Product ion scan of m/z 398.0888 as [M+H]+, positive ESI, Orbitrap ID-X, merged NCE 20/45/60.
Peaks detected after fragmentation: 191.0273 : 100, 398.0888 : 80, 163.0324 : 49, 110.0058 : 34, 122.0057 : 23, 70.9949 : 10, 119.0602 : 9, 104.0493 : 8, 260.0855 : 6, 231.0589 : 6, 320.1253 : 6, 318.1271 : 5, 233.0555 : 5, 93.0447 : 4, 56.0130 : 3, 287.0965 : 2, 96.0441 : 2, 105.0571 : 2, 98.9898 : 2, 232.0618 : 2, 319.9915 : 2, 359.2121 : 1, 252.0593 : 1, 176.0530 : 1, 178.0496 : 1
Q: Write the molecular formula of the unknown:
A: C16H14F3N5O2S
Q: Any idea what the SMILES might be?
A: Cc1nc(-n2cccc2)sc1C(=O)N1CCC(c2noc(C(F)(F)F)n2)C1
